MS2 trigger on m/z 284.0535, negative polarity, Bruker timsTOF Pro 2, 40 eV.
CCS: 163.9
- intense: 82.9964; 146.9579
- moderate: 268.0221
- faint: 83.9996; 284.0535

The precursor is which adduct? [M-H]-
How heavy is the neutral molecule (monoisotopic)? 285.0606
Formula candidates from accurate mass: C11H15N3O2S2 (+0.7 ppm), C8H13F2N3O4S (+4.5 ppm), C8H14ClF2N5S (-6.6 ppm); 40 CHNOPSFCl formulas within 10 ppm
What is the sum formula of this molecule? C11H15N3O2S2
Main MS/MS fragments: 268.0221 C10H10N3O2S2-, 146.9579 C4H3O2S2-, 82.9964 C4H3S-
Suggested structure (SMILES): CC(C)(C)c1cc(NS(=O)(=O)c2cccs2)[nH]n1
